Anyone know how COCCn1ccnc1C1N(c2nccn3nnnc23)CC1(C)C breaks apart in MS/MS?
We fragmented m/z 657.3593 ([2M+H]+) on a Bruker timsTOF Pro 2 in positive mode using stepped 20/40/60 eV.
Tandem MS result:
{121.0514, 37}|{123.0925, 51} "C7H11N2+"|{127.0856, 29} "C6H11N2O+"|{175.0972, 29}|{179.1195, 33} "C10H15N2O+"|{181.1340, 1000} "C10H17N2O+"|{301.1779, 202}|{329.1833, 837} "C15H21N8O+"
CCS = 230.1
